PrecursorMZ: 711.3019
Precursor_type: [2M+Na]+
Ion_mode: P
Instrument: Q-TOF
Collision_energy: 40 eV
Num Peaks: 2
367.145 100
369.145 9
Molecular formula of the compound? C19H24N2O2S
Fragmentation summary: 367.145 C19H24N2NaO2S+
